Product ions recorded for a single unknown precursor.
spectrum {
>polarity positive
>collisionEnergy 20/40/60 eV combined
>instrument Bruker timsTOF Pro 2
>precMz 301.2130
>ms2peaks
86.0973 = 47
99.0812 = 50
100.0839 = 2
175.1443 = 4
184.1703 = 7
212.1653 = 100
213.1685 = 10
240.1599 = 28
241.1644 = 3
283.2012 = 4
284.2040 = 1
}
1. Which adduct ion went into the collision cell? [M+H]+
2. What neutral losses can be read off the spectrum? H2O (water) to 283.2012
3. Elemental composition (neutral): C15H28N2O4
4. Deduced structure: CC(C)CC(NC(=O)C1OC(C)CC1C)C(=O)NCCO
